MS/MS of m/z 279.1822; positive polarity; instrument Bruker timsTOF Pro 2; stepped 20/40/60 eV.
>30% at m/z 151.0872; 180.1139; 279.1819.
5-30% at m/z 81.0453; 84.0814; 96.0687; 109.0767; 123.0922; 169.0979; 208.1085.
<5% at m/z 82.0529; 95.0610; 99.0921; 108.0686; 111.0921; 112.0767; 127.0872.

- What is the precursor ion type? [M+H]+
- Deduce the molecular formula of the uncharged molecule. C14H22N4O2
- SMILES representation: CCCc1nccn1CC(=O)NCC(=O)N1CCCC1
